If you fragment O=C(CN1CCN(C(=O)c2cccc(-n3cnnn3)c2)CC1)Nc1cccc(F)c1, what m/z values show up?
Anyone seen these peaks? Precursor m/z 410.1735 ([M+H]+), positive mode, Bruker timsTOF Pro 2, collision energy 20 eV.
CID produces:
SMALL PEAKS (up to 5%) | 117.045, 236.120, 238.078, 339.125
MID-SIZE PEAKS (5 to 30%) | 99.092, 188.083, 382.166, 410.174
BIG PEAKS (over 30%) | 145.040, 243.125
